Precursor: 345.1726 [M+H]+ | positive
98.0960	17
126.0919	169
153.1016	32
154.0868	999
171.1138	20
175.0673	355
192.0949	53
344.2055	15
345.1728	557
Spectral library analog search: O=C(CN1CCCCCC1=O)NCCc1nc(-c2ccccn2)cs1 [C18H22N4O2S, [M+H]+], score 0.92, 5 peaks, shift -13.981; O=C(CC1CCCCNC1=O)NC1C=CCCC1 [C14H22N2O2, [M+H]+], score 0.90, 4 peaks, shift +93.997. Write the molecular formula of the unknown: C18H21FN4O2. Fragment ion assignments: 192.0949 C10H11FN3+, 175.0673 C10H8FN2+, 154.0868 C8H12NO2+, 153.1016 C8H13N2O+, 126.0919 C7H12NO+. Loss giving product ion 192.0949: C8H11NO2. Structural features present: amide; lactam; benzene ring; imidazole; aryl fluoride. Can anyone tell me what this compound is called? N-[(4-fluorophenyl)(1H-imidazol-2-yl)methyl]-2-(2-oxoazepan-1-yl)acetamide. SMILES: c1cnc(C(NC(=O)CN2CCCCCC2=O)c2ccc(F)cc2)[nH]1. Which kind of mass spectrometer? Bruker timsTOF Pro 2. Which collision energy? 20 eV. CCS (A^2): 181.7.
